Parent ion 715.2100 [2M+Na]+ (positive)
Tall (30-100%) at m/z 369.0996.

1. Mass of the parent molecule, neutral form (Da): 346.1100
2. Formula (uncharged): C16H18N4O3S
3. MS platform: Bruker timsTOF Pro 2
4. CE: 40 eV
5. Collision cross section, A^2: 249.5
